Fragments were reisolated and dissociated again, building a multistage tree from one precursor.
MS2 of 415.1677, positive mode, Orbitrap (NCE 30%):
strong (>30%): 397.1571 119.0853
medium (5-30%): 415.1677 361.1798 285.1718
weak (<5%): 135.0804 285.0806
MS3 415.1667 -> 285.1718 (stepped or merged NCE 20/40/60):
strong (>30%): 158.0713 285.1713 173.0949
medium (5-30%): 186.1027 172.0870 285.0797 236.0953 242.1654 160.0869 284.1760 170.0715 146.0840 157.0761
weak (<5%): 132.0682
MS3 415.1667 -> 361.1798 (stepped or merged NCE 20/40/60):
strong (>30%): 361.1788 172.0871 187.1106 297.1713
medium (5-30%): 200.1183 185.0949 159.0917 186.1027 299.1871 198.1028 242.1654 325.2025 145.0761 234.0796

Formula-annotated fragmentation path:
C19H29Cl2N4O2+ -(C3H8Cl2O)-> C16H21N4O+
C19H29Cl2N4O2+ -(ClH3O)-> C19H26ClN4O+
State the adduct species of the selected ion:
[M+H]+
Proposed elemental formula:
C19H28Cl2N4O2
Q: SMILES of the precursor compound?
Cn1c(CCCCCCC(=O)NO)nc2cc(N(CCCl)CCCl)ccc21
What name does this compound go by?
Tinostamustine
